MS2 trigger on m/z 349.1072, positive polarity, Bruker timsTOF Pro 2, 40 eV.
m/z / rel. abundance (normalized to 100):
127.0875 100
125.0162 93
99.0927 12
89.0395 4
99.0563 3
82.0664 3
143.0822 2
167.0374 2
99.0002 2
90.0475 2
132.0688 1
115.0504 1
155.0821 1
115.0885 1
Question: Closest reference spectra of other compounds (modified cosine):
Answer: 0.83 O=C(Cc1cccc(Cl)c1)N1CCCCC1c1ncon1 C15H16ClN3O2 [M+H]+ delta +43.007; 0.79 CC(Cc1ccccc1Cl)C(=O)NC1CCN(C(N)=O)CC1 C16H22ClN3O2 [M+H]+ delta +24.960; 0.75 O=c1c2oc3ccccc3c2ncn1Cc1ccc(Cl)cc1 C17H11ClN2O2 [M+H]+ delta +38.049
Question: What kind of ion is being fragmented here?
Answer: [M+H]+
Question: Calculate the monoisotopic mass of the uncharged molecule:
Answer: 348.0989
Question: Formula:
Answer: C16H17ClN4O3
Question: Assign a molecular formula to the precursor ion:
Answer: C16H18ClN4O3+
Question: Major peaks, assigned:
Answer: 127.0875 C6H11N2O+, 125.0162 C7H6Cl+, 99.0927 C5H11N2+
Question: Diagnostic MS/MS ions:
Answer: 125.0162 = chlorobenzyl
Question: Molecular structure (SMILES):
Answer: CCN1CCN(Cc2nc(Cc3ccccc3Cl)no2)C(=O)C1=O
